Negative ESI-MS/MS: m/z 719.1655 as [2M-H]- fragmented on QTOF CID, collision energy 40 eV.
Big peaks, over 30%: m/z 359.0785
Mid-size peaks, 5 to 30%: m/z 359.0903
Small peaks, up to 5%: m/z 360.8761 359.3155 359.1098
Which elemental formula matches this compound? C14H15F3N4O2S
